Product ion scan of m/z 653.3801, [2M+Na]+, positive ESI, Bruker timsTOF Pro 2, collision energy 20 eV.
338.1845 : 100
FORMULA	C18H25N3O2
